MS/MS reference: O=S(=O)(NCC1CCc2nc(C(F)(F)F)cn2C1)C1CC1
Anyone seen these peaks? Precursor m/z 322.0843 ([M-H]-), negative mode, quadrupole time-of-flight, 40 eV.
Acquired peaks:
128.9786:2 148.0243:85 172.0522:5 189.0626:100 190.0711:8 248.0328:2
